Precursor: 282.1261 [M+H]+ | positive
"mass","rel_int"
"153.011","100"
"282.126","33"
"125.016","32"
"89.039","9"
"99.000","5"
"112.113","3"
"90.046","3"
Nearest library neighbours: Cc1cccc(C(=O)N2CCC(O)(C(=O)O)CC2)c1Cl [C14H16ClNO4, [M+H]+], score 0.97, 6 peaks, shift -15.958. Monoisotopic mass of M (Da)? 281.1183. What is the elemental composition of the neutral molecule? C15H20ClNO2. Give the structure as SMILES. Cc1ccc(C(=O)N2CC(CO)CCC2C)c(Cl)c1. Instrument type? Bruker timsTOF Pro 2. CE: stepped 20/40/60 eV. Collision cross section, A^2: 238.9.
